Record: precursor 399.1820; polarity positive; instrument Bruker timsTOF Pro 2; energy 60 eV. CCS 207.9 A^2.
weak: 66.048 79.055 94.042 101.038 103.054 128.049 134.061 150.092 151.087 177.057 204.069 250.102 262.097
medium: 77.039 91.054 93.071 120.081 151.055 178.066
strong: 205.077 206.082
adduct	[M+H]+
diagnostic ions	77.039 = phenyl
formula	C24H22N4O2
smiles	COc1c(C)cnc(CNC(=O)c2cc(-c3ccncc3)nc3ccccc23)c1C
